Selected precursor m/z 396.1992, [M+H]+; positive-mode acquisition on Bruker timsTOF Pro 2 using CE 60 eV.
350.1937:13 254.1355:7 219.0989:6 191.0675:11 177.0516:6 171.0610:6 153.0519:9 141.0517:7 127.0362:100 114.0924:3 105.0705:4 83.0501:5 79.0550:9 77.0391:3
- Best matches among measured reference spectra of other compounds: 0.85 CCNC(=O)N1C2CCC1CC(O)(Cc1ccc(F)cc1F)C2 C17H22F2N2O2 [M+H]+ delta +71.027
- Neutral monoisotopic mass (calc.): 395.1908
- Formula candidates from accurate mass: C19H32F3NS2 (-2.3 ppm), C21H27F2NO4 (+2.8 ppm), C16H28ClF2N5O2 (+5.0 ppm); 69 CHNOPSFCl formulas within 10 ppm
- Suggest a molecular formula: C21H27F2NO4
- Diagnostic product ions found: 77.0391 = phenyl
- Output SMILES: CC(C)(CC(=O)O)CC(=O)N1C2CCC1CC(O)(Cc1ccc(F)cc1F)C2
